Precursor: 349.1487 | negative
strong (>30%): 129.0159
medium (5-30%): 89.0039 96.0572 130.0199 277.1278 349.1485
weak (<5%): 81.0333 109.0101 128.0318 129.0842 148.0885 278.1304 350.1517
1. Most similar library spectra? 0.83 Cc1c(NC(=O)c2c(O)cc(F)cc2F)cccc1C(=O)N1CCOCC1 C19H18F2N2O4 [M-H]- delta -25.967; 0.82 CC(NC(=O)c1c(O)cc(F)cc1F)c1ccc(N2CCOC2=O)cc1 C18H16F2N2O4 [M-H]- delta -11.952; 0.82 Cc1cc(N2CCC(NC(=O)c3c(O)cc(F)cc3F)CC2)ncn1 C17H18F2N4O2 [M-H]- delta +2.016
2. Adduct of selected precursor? [M-H]-
3. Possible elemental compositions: C12H26N6O2S2 (+0.3 ppm), C19H24ClFN2O (-0.4 ppm), C17H20F2N4O2 (+1.6 ppm); 62 CHNOPSFCl formulas within 10 ppm
4. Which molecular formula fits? C17H20F2N4O2
5. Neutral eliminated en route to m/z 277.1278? C3H4O2
6. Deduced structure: CCc1nc2n(n1)CCCC2NC(=O)C(C)Oc1ccc(F)c(F)c1
7. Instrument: Bruker timsTOF Pro 2
8. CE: stepped 20/40/60 eV
9. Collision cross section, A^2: 183.4
